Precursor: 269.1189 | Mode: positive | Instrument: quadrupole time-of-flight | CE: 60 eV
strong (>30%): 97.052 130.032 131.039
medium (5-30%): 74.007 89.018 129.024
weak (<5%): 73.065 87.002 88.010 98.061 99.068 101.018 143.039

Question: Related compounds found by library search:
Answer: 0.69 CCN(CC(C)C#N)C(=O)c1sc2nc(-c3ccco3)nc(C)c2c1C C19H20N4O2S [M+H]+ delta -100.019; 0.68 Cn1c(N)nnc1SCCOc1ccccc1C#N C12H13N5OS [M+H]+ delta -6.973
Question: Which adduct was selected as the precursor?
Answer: [M+H]+
Question: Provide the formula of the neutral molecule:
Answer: C10H16N6OS
Question: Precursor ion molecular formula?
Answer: C10H17N6OS+
Question: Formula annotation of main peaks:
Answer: 131.039 C3H7N4S+, 129.024 C3H5N4S+, 97.052 C3H5N4+, 89.018 C2H5N2S+, 87.002 C2H3N2S+
Question: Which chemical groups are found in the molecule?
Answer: thioether
Question: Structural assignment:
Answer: n1(C)c(N)nnc1SCc1noc(CCCC)n1
